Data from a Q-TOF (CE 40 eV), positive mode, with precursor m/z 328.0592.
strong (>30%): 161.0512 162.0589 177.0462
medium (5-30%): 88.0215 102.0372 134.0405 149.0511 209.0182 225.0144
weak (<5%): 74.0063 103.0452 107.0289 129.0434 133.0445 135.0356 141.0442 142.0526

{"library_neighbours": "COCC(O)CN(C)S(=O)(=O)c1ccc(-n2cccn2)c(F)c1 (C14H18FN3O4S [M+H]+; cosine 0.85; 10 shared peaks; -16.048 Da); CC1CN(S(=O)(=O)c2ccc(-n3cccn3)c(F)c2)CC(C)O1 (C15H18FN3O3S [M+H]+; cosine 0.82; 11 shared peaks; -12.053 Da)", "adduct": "[M+H]+", "neutral_mass": "327.0511", "candidate_formulas": "C13H11F6NS (+0.9 ppm), C7H13F4N3O5S (+2.2 ppm), C13H14FN3O2S2 (+2.4 ppm), C8H16ClF2NO8 (-4.1 ppm), C9H12ClF2N5O4 (-8.1 ppm); 87 CHNOPSFCl formulas within 10 ppm", "formula": "C13H14FN3O2S2", "fragments": "209.0182 C9H6FN2OS+, 161.0512 C9H6FN2+, 141.0442 C9H5N2+, 102.0372 C4H8NS+, 88.0215 C3H6NS+, 74.0063 C2H4NS+", "smiles": "O=S(=O)(c1ccc(-n2cccn2)c(F)c1)N1CCSCC1", "name": "4-[3-fluoro-4-(1H-pyrazol-1-yl)benzenesulfonyl]thiomorpholine"}
